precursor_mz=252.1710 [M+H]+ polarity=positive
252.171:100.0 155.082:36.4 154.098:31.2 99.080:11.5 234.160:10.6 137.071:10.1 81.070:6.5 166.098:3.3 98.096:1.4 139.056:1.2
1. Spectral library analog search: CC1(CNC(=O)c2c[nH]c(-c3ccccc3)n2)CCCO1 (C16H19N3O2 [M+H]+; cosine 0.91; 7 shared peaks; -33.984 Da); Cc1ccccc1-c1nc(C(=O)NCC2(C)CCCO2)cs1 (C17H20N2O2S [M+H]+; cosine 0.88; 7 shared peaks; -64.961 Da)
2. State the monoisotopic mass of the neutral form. 251.1634
3. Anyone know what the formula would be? C13H21N3O2
4. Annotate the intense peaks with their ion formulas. 234.160 C13H20N3O+; 166.098 C8H12N3O+; 154.098 C7H12N3O+; 137.071 C7H9N2O+; 99.080 C6H11O+; 81.070 C6H9+
5. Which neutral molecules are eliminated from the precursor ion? H2O (water) to 234.160
6. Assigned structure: c1cn(C(C)C)nc1C(=O)NCC1CCCCO1
7. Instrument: Orbitrap ID-X
8. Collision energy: NCE 20
